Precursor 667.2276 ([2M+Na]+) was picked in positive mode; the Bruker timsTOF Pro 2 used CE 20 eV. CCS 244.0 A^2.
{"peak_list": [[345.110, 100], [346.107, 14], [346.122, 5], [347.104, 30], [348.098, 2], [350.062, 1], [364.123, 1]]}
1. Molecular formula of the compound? C15H19ClN4O2
